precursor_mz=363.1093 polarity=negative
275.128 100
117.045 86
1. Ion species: [M-H]-
2. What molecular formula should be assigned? C19H16N4O4
3. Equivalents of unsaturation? 14
4. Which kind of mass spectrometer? Orbitrap ID-X
5. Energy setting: NCE 30%
